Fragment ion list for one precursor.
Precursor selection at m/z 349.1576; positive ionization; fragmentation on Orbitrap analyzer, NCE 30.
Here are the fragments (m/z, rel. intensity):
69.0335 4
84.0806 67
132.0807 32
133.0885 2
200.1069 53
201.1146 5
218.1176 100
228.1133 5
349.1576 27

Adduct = [M+H]+
Formula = C18H24N2O3S
Smiles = C1CCCCN1S(=O)(=O)c1cc2c(cc1C)CCN2C(=O)C1CC1
Name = 1-CYCLOPROPANECARBONYL-5-METHYL-6-(PIPERIDINE-1-SULFONYL)-2,3-DIHYDRO-1H-INDOLE
